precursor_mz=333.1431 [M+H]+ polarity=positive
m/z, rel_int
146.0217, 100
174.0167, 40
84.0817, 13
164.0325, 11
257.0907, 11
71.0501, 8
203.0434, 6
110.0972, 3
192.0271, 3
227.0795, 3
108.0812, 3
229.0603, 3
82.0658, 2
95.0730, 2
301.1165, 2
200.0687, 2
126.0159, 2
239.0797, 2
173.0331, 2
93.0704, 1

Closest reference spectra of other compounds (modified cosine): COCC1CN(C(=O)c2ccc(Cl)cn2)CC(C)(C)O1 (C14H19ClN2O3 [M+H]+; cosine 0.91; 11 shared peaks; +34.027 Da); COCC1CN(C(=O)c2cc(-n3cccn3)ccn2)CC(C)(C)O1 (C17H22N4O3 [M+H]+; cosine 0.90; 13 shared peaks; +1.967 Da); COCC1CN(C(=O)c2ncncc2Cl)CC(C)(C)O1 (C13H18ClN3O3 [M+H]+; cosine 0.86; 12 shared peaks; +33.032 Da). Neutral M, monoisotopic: 332.1348. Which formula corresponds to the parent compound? C15H19F3N2O3. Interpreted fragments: 257.0907 C12H12F3N2O+; 227.0795 C11H10F3N2+; 203.0434 C8H6F3N2O+; 174.0167 C7H3F3NO+; 146.0217 C6H3F3N+; 110.0972 C7H12N+; 84.0817 C5H10N+; 71.0501 C4H7O+. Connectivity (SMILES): O1C(COC)CN(C(=O)c2ccc(C(F)(F)F)cn2)CC1(C)C. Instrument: Bruker timsTOF Pro 2. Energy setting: 40 eV.
